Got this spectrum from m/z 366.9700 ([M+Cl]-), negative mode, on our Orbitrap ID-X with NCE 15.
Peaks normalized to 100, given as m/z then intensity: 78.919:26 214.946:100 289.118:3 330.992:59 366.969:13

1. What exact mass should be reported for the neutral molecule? 332.0008
2. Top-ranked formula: C11H13BrN2O5
3. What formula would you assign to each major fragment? 330.992 C11H12BrN2O5-, 214.946 C6H4BrN2O2-, 78.919 Br-
4. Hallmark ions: 78.919 = bromide
5. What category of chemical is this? Pyrimidine nucleosides / Pyrimidine 2-deoxyribonucleosides
6. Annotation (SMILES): O=c1[nH]c(=O)n(C2CC(O)C(CO)O2)cc1C=CBr
7. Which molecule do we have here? Brivudine
